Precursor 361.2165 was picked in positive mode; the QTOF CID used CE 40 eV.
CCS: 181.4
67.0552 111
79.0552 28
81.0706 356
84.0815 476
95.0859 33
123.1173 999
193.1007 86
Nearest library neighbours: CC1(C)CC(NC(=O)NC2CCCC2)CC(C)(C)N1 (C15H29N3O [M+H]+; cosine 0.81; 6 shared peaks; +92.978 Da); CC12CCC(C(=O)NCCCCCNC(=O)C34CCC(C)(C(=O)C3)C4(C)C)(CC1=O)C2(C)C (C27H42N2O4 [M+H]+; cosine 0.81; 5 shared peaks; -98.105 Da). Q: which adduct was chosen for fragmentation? [M+H]+. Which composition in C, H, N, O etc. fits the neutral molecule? C17H32N2O4S. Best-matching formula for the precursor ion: C17H33N2O4S+. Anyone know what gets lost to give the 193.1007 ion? C10H16O2. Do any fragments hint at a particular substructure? 84.0815 = tetrahydropyridinium (piperidine type). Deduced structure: CN(C)S(=O)(=O)C1CCCN(C(=O)C(C)(C)C2CCC(O)CC2)C1.
